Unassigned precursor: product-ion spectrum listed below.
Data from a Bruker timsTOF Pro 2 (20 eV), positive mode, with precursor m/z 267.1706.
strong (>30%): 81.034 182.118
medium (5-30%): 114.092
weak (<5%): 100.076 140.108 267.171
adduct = [M+H]+
formula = C14H22N2O3
smiles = CC(C)NC(=O)N(Cc1ccco1)CC1CCCO1
